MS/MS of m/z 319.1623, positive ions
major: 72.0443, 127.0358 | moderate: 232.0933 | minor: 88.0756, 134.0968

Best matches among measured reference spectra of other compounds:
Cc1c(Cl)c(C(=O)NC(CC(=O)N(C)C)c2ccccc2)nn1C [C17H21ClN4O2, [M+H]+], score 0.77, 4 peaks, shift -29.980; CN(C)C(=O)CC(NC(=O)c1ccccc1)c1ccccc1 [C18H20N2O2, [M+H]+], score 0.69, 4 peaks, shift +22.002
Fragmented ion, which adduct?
[M+H]+
Formula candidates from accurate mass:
C18H20F2N2O (+2.1 ppm), C13H20F6N2 (+6.1 ppm), C14H26ClF3O2 (-7.3 ppm); 32 CHNOPSFCl formulas within 10 ppm
Which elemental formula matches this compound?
C18H20F2N2O
Major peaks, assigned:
232.0933 C14H12F2N+; 127.0358 C7H5F2+; 72.0443 C3H6NO+
What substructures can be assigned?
amide, secondary amine, benzene ring, aryl fluoride
Structure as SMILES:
CN(C)C(=O)CC(NCc1cc(F)cc(F)c1)c1ccccc1
Which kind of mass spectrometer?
Bruker timsTOF Pro 2
Collision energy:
40 eV
Collision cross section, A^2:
176.7
